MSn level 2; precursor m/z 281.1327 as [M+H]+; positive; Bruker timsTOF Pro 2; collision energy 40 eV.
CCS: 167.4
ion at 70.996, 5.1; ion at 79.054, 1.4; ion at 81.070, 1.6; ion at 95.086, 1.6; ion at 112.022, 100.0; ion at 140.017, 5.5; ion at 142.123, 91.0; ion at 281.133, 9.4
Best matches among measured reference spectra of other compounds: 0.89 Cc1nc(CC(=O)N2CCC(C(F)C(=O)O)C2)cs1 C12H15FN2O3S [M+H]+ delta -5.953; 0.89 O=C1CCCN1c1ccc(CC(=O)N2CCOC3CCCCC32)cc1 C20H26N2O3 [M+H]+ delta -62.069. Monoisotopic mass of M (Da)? 280.1245. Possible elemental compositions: C11H21FN2O3S (-1.0 ppm), C14H20N2O2S (+3.1 ppm), C11H19ClF2N4 (-4.3 ppm), C16H21ClO2 (+8.6 ppm), C15H21O3P (+9.3 ppm); 24 CHNOPSFCl formulas within 10 ppm. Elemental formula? C14H20N2O2S. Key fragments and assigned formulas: 142.123 C8H16NO+, 140.017 C6H6NOS+, 112.022 C5H6NS+. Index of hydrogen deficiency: 6. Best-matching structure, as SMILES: Cc1nc(CC(=O)N2CCC3(CCOCC3)C2)cs1.
